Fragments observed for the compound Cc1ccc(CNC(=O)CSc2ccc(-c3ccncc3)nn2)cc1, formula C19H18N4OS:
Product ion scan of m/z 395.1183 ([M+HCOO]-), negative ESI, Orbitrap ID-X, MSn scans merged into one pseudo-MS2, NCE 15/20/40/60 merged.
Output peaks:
(202.0441; 100); (44.9978; 97); (349.1132; 89); (174.0380; 75);
(168.0564; 50); (142.0660; 45); (173.0300; 33); (64.0192; 12);
(102.0349; 11)
